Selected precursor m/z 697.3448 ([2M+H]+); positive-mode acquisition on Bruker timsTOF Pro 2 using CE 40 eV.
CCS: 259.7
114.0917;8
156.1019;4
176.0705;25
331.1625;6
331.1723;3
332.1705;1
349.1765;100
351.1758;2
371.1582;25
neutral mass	348.1685
formula	C18H24N2O5
rdbe	8
smiles	CC(=O)NCc1ccc(C(=O)N(CCC(=O)O)CC2CCCO2)cc1
